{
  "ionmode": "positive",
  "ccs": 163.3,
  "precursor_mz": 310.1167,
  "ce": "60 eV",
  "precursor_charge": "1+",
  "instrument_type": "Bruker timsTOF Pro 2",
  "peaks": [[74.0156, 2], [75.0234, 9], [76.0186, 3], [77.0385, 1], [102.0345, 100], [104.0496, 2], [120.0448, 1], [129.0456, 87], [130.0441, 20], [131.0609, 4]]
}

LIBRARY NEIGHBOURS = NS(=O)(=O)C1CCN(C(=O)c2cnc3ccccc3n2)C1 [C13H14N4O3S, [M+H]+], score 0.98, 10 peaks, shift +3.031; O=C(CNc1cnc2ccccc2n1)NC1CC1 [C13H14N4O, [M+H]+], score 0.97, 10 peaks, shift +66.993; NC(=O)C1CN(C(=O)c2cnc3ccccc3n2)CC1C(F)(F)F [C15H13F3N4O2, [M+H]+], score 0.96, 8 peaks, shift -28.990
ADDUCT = [M+H]+
NEUTRAL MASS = 309.1089
FORMULA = C15H14F3N3O
FRAGMENTS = 131.0609 C8H7N2+
RDBE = 9
SMILES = c1nc2ccccc2nc1C(=O)N1CCCC(C(F)(F)F)C1
